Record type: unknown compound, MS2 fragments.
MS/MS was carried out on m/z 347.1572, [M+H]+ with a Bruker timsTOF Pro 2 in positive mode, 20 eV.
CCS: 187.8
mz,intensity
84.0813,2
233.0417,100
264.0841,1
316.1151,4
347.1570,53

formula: C19H20F2N2O2
smiles: CNC1CCN(C(=O)c2ccc(Oc3ccc(F)cc3F)cc2)CC1
name: 1-[4-(2,4-difluorophenoxy)benzoyl]-N-methylpiperidin-4-amine
